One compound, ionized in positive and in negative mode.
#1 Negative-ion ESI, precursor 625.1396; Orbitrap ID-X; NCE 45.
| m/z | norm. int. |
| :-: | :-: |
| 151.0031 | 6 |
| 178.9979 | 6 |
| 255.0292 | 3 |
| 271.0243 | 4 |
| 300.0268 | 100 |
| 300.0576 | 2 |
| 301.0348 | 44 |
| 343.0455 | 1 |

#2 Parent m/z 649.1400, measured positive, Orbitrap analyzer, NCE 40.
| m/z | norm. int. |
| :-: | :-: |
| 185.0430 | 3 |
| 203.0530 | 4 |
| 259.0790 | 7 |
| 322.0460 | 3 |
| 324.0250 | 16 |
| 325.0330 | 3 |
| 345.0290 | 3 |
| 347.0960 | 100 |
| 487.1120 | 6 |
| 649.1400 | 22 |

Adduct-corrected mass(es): 626.1469 from 625.1396 as [M-H]-; 626.1508 from 649.1400 as [M+Na]+.
What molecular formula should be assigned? C27H30O17
Top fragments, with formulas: from the [M-H]- precursor, 301.0348 C15H9O7-, 300.0268 C15H8O7-, 271.0243 C14H7O6-, 151.0031 C7H3O4-
State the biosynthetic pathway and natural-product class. Shikimates and Phenylpropanoids / Flavonoids
What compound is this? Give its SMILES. O=c1c(OC2OC(COC3OC(CO)C(O)C(O)C3O)C(O)C(O)C2O)c(-c2ccc(O)c(O)c2)oc2cc(O)cc(O)c12
Give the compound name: Quercetin 3-gentiobioside
